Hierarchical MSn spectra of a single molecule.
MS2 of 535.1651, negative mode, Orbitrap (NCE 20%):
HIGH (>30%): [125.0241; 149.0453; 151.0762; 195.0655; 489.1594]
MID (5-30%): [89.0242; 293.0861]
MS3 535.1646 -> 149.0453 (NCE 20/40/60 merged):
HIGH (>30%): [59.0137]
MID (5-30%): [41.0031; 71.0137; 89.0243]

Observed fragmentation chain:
C22H31O15- -(C17H22O10)-> C5H9O5-
- Precursor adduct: [M+HCOO]-
- what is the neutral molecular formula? C21H30O13
- Name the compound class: Organooxygen compounds / Carbohydrates and carbohydrate conjugates
- Any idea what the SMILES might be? C=CC1C(OC2OC(COC3OCC(O)(CO)C3O)C(O)C(O)C2O)OC=C2C(=O)OCCC21
- Name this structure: 6'-O-beta-D-Apiofuranosylsweroside
